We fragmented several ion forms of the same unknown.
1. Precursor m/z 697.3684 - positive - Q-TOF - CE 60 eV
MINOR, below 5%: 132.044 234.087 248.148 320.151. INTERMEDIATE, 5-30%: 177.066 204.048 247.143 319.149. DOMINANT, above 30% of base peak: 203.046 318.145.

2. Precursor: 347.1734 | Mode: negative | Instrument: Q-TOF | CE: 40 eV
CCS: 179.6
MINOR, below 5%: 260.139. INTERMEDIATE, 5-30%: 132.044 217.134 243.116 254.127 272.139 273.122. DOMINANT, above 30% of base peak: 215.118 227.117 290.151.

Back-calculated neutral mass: 348.1806 from 697.3684 as [2M+H]+; 348.1807 from 347.1734 as [M-H]-.
1. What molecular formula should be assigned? C17H24N4O4
2. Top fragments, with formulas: from the [M-H]- precursor, 290.151 C15H20N3O3-, 243.116 C14H15N2O2-, 217.134 C13H17N2O-
3. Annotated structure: N1(C(=O)c2cccc(NCC(=O)NC(=O)NC)c2)CCC(CO)CC1
4. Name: 1-[2-({3-[4-(hydroxymethyl)piperidine-1-carbonyl]phenyl}amino)acetyl]-3-methylurea
